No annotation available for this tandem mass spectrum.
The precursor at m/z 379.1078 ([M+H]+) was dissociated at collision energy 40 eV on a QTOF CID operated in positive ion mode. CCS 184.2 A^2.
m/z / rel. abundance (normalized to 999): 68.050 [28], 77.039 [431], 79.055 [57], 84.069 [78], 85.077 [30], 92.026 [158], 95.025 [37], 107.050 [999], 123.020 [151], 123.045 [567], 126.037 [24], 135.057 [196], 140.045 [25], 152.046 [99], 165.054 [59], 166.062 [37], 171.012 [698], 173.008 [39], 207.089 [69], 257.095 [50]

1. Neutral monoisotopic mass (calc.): 378.0998
2. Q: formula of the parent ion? C16H19N4O5S+
3. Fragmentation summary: 207.089 C9H11N4O2+, 171.012 C7H7O3S+, 152.046 C6H6N3O2+, 123.020 C5H3N2O2+, 107.050 C7H7O+, 84.069 C4H8N2+, 79.055 C6H7+, 77.039 C6H5+
4. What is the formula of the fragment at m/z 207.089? C9H11N4O2+
5. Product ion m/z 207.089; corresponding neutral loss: C7H8O3S
6. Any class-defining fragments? 77.039 = phenyl
7. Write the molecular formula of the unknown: C16H18N4O5S
8. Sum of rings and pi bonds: 10
9. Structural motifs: amide; methoxy; sulfonamide; benzene ring; piperazine
10. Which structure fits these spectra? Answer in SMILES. COc1ccc(S(=O)(=O)N2CCN(C(=O)c3ccc(=O)[nH]n3)CC2)cc1
